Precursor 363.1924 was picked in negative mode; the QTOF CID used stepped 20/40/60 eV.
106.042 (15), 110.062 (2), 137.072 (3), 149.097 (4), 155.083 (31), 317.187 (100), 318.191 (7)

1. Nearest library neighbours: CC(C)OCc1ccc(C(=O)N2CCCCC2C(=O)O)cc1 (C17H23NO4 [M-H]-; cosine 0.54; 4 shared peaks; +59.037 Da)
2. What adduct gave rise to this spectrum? [M+HCOO]-
3. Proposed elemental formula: C18H26N2O3
4. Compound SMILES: CCCOc1cccc(CCNC(=O)C2CC(C)CC(=O)N2)c1
5. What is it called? (2S,4S)-4-methyl-6-oxo-N-[2-(3-propoxyphenyl)ethyl]piperidine-2-carboxamide
